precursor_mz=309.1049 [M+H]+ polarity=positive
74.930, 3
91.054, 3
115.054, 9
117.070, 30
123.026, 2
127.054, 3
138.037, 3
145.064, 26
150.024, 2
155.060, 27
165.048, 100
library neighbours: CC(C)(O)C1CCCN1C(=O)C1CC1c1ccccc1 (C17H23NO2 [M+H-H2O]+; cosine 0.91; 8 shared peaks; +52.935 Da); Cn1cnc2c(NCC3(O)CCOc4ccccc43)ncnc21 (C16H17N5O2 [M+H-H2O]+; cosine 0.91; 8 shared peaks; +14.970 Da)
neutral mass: 308.0983
formula: C18H16N2OS
precursor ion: C18H17N2OS+
fragments: 165.048 C8H9N2S+, 145.064 C10H9O+, 127.054 C10H7+, 117.070 C9H9+, 115.054 C9H7+
rdbe: 12
groups: amide; benzene ring; thiazole
smiles: Cc1ccc2nc(NC(=O)C3CC3c3ccccc3)sc2c1
instrument: Orbitrap ID-X
collision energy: 60% (normalized)
